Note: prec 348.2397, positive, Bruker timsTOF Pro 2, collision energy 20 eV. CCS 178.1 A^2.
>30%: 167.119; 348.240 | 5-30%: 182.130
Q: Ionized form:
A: [M+H]+
Q: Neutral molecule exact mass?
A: 347.2321
Q: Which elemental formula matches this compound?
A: C18H29N5O2
Q: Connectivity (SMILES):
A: C1CN(Cc2cc(C)no2)CCN1C(=O)NCC1CCN(C2CC2)C1
